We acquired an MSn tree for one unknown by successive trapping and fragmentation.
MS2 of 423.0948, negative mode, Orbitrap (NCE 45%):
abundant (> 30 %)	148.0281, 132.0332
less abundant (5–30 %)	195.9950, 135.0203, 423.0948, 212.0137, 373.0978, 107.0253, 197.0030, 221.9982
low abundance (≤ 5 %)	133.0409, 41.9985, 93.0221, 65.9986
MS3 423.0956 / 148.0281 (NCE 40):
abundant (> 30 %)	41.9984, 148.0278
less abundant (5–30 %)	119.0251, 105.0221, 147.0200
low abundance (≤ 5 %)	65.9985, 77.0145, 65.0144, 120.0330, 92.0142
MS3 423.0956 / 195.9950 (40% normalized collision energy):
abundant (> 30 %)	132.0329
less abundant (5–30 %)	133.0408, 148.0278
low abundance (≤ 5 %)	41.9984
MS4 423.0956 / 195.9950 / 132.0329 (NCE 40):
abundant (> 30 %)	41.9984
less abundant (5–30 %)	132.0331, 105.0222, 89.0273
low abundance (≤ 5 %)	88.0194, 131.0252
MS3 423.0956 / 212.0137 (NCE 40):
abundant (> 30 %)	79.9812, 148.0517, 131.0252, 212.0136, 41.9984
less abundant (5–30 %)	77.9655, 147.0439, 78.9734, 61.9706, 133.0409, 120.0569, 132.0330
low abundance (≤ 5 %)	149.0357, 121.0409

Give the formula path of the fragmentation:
C18H17F2N4O4S-, minus C11H13F2N2O gives C7H4N2O3S-, minus O2S gives C7H4N2O-
C18H17F2N4O4S-, minus C11H11F2NO gives C7H6N3O3S-
{"adduct": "[M-H]-", "formula": "C18H18F2N4O4S", "smiles": "O=c1[nH]c2ccc(S(=O)(=O)N3CCN(c4ccccc4OC(F)F)CC3)cc2[nH]1"}
